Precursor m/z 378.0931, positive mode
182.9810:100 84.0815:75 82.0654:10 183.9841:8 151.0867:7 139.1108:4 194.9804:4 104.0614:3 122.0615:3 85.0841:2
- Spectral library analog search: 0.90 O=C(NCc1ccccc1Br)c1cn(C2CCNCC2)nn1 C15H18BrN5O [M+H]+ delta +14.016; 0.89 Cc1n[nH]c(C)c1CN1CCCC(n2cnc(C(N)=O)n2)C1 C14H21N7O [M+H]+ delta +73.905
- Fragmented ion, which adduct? [M+H]+
- Neutral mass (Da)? 377.0851
- what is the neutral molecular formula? C16H20BrN5O
- Detected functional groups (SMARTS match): amide; secondary amine; benzene ring; piperidine; aryl bromide
- What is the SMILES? Cc1cc(Br)ccc1CNC(=O)c1cn(C2CCNCC2)nn1
- Compound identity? N-[(4-bromo-2-methylphenyl)methyl]-1-(piperidin-4-yl)-1H-1,2,3-triazole-4-carboxamide
- MS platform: Bruker timsTOF Pro 2
- Collision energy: 40 eV
- Collision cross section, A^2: 198.0
